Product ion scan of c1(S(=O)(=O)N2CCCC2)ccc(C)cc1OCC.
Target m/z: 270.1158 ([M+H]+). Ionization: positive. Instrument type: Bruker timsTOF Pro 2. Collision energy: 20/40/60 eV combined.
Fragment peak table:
```
70.065/10 C4H8N+
77.039/57 C6H5+
79.054/21 C6H7+
107.049/100 C7H7O+
123.044/12
135.081/38 C9H11O+
151.076/15
199.043/82 C9H11O3S+
```
